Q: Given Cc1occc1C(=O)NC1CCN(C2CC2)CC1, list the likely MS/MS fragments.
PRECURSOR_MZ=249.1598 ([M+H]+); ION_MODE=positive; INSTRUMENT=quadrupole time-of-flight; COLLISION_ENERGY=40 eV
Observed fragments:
70.065; 3 (C4H8N+),
82.065; 3 (C5H8N+),
84.081; 3 (C5H10N+),
96.081; 7 (C6H10N+),
109.029; 100 (C6H5O2+),
122.097; 2 (C8H12N+),
124.112; 17 (C8H14N+)
